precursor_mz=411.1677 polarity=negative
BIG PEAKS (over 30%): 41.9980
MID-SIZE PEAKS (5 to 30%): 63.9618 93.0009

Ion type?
[M-H]-
Empirical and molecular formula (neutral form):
C21H24N4O5
Name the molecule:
N-(BUTAN-2-YL)-2-{3-[3-(3,4-DIMETHOXYPHENYL)-1,2,4-OXADIAZOL-5-YL]-2-OXO-1,2-DIHYDROPYRIDIN-1-YL}ACETAMIDE
SMILES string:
c1(OC)ccc(-c2noc(-c3cccn(CC(=O)NC(C)CC)c3=O)n2)cc1OC
Instrument:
Orbitrap ID-X
Collision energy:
60% (normalized)
